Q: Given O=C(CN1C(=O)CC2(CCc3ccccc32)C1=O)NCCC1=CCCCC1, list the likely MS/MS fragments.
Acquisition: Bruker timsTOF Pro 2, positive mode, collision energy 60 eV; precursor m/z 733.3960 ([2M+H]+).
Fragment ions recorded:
abundant [above 30% of base peak] | 214.087 [C13H12NO2+], 186.092 [C12H12NO+], 242.082 [C14H12NO3+], 109.102 [C8H13+], 259.109 [C14H15N2O3+]
less abundant [5-30%] | 367.202 [C22H27N2O3+]
low abundance [below 5%] | 215.110, 214.123, 157.066 [C11H9O+], 187.087 [C11H11N2O+], 232.097 [C13H14NO3+]
